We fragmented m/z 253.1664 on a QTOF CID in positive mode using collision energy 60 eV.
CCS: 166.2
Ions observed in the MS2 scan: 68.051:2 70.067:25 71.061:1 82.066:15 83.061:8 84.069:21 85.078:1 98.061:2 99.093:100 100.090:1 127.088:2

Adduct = [M+H]+
Neutral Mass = 252.1586
Candidate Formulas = C12H20N4O2 (+2.0 ppm), C9H21FN4O3 (-2.6 ppm), C11H25ClN2O2 (-5.3 ppm), C11H24O6 (+7.3 ppm); 6 CHNOPSFCl formulas within 10 ppm
Formula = C12H20N4O2
Precursor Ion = C12H21N4O2+
Fragments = 99.093 C5H11N2+; 84.069 C4H8N2+; 83.061 C4H7N2+; 82.066 C5H8N+; 70.067 C4H8N+
Rdbe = 5
Smiles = CC1C(=O)NCCN1Cc1nnc(C(C)(C)C)o1
